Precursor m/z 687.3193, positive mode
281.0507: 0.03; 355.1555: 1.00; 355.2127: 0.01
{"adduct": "[2M+Na]+", "formula": "C17H21FN4O2", "instrument": "Bruker timsTOF Pro 2", "collision_energy": "60 eV", "ccs": "239.9"}
